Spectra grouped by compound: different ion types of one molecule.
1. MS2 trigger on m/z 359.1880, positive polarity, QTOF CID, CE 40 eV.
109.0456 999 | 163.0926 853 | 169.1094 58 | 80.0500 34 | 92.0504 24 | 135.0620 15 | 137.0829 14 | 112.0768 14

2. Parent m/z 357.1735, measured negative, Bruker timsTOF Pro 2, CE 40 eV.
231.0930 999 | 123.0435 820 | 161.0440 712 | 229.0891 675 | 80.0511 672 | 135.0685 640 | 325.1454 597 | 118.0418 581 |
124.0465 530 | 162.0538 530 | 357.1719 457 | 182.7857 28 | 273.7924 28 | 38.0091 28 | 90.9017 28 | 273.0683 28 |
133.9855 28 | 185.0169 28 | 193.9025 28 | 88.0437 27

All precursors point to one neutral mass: 358.1807 from 359.1880 as [M+H]+; 358.1808 from 357.1735 as [M-H]-.
Which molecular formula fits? C19H23FN4O2
Which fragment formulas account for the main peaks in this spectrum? from the [M+H]+ precursor, 163.0926 C11H12F+; 109.0456 C7H6F+; 80.0500 C5H6N+
Elucidated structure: COC1CN(C(=O)C2(c3cccc(F)c3)CCCC2)CC1c1c[nH]nn1
